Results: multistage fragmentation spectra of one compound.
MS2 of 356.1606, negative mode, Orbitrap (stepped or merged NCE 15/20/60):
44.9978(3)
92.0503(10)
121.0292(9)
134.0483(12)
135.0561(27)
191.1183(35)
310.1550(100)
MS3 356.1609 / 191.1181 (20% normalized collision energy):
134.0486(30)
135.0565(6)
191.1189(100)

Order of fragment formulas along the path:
C19H22N3O4-, minus C8H7NO3 gives C11H15N2O-
How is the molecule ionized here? [M+HCOO]-. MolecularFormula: C18H21N3O2. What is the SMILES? CC(C)(C)N(NC(=O)Nc1ccccc1)C(=O)c1ccccc1.
